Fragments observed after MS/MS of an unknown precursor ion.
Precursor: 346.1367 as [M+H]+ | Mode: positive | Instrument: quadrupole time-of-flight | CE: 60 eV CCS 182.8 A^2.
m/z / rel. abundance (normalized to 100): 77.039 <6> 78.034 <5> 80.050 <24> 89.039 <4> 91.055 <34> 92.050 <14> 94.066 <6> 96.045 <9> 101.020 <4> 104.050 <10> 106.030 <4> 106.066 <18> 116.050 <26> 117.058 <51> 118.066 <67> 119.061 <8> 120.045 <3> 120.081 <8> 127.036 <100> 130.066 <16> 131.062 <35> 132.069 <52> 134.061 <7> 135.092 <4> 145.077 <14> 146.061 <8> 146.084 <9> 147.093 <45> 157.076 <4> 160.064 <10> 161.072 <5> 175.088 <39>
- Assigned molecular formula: C18H17F2N3O2
- SMILES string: CN1C(=O)CC(NC(=O)Cc2c(F)cccc2F)C1c1cccnc1
- Library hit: 2-(2,6-difluorophenyl)-N-[(2S,3R)-1-methyl-5-oxo-2-(pyridin-3-yl)pyrrolidin-3-yl]acetamide
